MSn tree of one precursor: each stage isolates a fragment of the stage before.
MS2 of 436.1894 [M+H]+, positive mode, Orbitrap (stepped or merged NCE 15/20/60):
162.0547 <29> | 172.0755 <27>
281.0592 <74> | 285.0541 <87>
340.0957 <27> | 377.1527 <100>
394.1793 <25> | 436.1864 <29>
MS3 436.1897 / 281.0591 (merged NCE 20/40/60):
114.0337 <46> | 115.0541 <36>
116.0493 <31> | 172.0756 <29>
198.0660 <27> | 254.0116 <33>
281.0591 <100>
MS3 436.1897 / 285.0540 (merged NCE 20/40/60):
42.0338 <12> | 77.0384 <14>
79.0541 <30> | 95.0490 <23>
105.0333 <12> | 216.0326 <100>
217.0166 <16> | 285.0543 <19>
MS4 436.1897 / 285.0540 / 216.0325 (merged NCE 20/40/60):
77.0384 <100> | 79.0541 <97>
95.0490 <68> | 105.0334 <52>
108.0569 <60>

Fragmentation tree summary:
C21H30N3O5S+, minus C9H17NO gives C12H13N2O4S+
Formula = C21H29N3O5S
Smiles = O(C)c1ccc(-c2c(CC)noc2NC(C)=O)cc1S(=O)(=O)NC1CCCCCC1
Name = N-{4-[3-(CYCLOHEPTYLSULFAMOYL)-4-METHOXYPHENYL]-3-ETHYL-1,2-OXAZOL-5-YL}ACETAMIDE
